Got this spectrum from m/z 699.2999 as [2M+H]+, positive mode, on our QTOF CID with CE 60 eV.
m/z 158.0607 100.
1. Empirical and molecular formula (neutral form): C17H23N3O3S
2. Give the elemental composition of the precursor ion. C34H47N6O6S2+
3. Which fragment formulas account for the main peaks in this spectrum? 158.0607 C10H8NO+
4. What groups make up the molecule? amide, sulfonamide, benzene ring, indole, piperidine
5. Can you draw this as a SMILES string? Cn1cc(C(=O)N2CCCCC2CNS(C)(=O)=O)c2ccccc21
